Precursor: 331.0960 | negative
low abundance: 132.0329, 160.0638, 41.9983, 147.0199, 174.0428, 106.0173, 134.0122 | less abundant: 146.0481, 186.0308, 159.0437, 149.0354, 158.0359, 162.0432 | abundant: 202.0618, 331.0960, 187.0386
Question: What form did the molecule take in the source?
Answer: [M-H]-
Question: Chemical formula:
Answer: C16H17ClN4O2
Question: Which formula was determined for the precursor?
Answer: C16H16ClN4O2-
Question: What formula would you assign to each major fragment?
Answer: 202.0618 C10H8N3O2-, 186.0308 C9H4N3O2-, 158.0359 C8H4N3O-
Question: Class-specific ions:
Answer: 41.9983 = cyanate
Question: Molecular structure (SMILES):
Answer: CN(Cc1cc(Cl)cn1C)C(=O)c1ccc2[nH]c(=O)n(C)c2c1
Question: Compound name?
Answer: N-[(4-chloro-1-methyl-1H-pyrrol-2-yl)methyl]-N,3-dimethyl-2-oxo-2,3-dihydro-1H-1,3-benzodiazole-5-carboxamide
Question: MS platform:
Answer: Orbitrap ID-X, MSn scans merged into one pseudo-MS2
Question: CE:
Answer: NCE 20/40/45/60 merged
